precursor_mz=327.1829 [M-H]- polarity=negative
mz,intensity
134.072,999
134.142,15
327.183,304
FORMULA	C18H24N4O2
FRAGMENTS	134.072 C7H8N3-
SMILES	O=C(Nc1cnc(C2CC2)nc1)NC1C2CCOC2C12CCCC2
INSTRUMENT	Bruker timsTOF Pro 2
COLLISION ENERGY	20 eV
CCS	189.3
